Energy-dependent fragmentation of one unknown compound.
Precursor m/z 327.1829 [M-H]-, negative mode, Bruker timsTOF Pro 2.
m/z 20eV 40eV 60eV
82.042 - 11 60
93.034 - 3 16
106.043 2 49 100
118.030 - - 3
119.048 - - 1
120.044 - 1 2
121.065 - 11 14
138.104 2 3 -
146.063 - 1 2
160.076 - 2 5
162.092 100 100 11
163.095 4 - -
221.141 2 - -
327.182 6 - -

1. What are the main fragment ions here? 162.092 C10H12NO-, 121.065 C8H9O-, 93.034 C6H5O-, 82.042 C3H4N3-
2. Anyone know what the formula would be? C18H24N4O2
3. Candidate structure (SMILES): CC1COc2ccccc2CN1C(=O)Nc1ccnn1C(C)(C)C
